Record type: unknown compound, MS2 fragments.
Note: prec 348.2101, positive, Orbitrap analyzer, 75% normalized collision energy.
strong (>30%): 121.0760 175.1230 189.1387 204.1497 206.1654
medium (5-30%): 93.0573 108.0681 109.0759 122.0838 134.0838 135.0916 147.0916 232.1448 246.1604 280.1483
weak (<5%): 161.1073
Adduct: [M+H]+
Formula: C19H29N3OS
Smiles: Cc1cc(N2CCC(CNC(=O)CSC3CCCC3)CC2)ccn1
